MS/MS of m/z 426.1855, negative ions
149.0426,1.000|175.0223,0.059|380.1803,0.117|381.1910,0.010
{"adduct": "[M+HCOO]-", "candidate_formulas": "C22H27N3OS (-0.5 ppm), C16H26F3N3O4 (-0.6 ppm), C20H32NO2PS (-4.8 ppm), C18H33Cl2NO3 (+9.3 ppm), C19H31N3OS2 (-9.3 ppm); 60 CHNOPSFCl formulas within 10 ppm", "formula": "C22H27N3OS", "precursor_ion": "C23H28N3O3S-", "fragments": "380.1803 C22H26N3OS-, 175.0223 C10H7OS-, 149.0426 C9H9S-", "groups": "amide; thioether; benzene ring; pyridine; piperidine", "smiles": "O=C(NCCC1CCN(c2ccncc2)CC1)C1CCSc2ccccc21", "instrument": "Bruker timsTOF Pro 2", "collision_energy": "40 eV", "ccs": "208.1"}
